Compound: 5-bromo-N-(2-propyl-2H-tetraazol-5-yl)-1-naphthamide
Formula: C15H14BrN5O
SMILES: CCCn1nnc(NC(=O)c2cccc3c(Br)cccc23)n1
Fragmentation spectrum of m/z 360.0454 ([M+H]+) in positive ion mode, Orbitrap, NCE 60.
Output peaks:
```text
112.025[5]
126.046[15]
128.062[17]
144.057[17]
204.964[74]
216.964[19]
222.975[20]
232.961[100]
```
